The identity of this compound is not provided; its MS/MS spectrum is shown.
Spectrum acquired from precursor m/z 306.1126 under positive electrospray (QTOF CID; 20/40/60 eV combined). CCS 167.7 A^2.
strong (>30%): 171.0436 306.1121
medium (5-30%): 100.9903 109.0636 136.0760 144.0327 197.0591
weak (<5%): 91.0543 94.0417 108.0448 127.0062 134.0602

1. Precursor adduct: [M+H]+
2. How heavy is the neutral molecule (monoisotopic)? 305.1043
3. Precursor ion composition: C14H17ClN5O+
4. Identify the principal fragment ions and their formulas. 197.0591 C8H10ClN4+, 171.0436 C6H8ClN4+, 136.0760 C8H10NO+, 134.0602 C8H8NO+
5. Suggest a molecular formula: C14H16ClN5O
6. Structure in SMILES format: Nc1ncnc(N2CCN(c3ccc(O)cc3)CC2)c1Cl
